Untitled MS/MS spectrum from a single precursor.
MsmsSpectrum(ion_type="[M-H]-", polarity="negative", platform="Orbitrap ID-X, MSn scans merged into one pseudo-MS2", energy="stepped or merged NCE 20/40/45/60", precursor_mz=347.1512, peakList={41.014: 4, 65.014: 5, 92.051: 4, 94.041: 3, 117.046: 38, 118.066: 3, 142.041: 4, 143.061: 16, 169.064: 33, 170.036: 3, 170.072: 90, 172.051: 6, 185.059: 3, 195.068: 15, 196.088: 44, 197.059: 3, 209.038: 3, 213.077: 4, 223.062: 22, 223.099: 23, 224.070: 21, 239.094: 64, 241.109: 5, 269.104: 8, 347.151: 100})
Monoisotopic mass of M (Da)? 348.1586. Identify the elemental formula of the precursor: C20H19N4O2-. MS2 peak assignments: 239.094 C13H11N4O-, 223.099 C13H11N4-, 170.072 C10H8N3-, 169.064 C10H7N3-, 117.046 C7H5N2-. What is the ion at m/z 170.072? C10H8N3-. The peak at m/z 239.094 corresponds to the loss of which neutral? C7H8O. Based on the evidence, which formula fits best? C20H20N4O2. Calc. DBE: 13. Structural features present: amide; alcohol; aniline nitrogen; benzene ring; pyrimidine. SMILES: CC(NC(=O)c1ccc(Nc2ncccn2)cc1)C(O)c1ccccc1.
